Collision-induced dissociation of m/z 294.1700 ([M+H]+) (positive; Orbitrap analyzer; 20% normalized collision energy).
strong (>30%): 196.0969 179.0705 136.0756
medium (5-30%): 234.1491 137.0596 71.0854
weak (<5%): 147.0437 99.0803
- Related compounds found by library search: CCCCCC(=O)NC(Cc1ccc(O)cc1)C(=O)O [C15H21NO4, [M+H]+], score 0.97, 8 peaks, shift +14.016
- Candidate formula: C16H23NO4
- Precursor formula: C16H24NO4+
- Annotate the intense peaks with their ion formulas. 234.1491 C14H20NO2+, 196.0969 C10H14NO3+, 179.0705 C10H11O3+, 137.0596 C8H9O2+, 136.0756 C8H10NO+, 99.0803 C6H11O+, 71.0854 C5H11+
- Fingerprint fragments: 136.0756 = tyrosine immonium
- Substructure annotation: ester, amide, phenol, methoxy, benzene ring
- Any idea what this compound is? Defensamide
- Give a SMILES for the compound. CCCCCC(=O)NC(Cc1ccc(O)cc1)C(=O)OC
